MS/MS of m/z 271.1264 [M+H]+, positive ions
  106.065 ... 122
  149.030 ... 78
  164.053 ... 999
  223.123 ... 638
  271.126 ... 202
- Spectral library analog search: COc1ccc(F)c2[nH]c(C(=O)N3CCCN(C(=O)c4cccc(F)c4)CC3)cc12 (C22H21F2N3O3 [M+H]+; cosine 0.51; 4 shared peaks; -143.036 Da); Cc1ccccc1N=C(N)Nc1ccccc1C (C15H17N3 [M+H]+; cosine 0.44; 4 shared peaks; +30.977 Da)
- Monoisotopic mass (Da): 270.1191
- Candidate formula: C16H18N2S
- Any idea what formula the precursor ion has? C16H19N2S+
- Determine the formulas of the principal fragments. 223.123 C15H15N2+, 164.053 C9H10NS+, 149.030 C8H7NS+, 106.065 C7H8N+
- SMILES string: CSC(=Nc1ccc(C)cc1)Nc1ccc(C)cc1
- Instrument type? Orbitrap ID-X
- Collision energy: NCE 30
